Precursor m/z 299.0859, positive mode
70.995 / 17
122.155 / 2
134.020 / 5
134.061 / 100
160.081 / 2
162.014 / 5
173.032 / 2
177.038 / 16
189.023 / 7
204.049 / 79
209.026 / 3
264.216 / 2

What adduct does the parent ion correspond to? [M+H]+. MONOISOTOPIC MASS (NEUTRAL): 298.0776. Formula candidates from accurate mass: C7H16FN6O2PS (+3.1 ppm), C16H14N2O2S (+3.4 ppm), C12H14N2O7 (-5.0 ppm), C9H17ClFN4O2P (+8.2 ppm); 52 CHNOPSFCl formulas within 10 ppm. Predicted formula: C16H14N2O2S. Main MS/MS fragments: 204.049 C11H10NOS+. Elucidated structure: COc1ccc(-c2nc(COc3ccccn3)cs2)cc1. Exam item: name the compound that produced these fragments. 2-{[2-(4-methoxyphenyl)-1,3-thiazol-4-yl]methoxy}pyridine. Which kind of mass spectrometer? Bruker timsTOF Pro 2. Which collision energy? 40 eV. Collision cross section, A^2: 237.5.
